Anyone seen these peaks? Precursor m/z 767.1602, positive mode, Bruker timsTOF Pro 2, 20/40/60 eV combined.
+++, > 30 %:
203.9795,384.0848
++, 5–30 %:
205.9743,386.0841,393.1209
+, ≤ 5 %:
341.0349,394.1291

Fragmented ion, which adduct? [2M+H]+. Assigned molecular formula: C16H18FN3O3S2. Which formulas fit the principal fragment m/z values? 384.0848 C16H19FN3O3S2+. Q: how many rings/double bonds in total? 9. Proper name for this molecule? 5-[4-(2-fluorophenyl)piperazine-1-carbonyl]-4-methylthiophene-2-sulfonamide. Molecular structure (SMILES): c1(N2CCN(C(=O)c3sc(S(N)(=O)=O)cc3C)CC2)ccccc1F.
